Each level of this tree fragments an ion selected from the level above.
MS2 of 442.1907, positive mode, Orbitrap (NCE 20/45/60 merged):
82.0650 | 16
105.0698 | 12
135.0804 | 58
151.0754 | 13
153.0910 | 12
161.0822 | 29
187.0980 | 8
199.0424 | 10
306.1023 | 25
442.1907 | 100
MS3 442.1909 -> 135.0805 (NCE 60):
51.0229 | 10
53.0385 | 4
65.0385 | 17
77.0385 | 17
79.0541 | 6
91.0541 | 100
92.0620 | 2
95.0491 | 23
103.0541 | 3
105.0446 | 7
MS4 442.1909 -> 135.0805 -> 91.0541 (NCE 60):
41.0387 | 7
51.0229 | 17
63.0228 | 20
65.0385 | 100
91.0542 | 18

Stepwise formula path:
C22H28N5O3S+ -(C13H17N5O2S)-> C9H11O+ -(C2H4O)-> C7H7+
Adduct: [M+H]+
Formula: C22H27N5O3S
Smiles: COc1cc(C)c(S(=O)(=O)N2CCC(c3nnc4ccc(C5CC5)nn34)CC2)cc1C
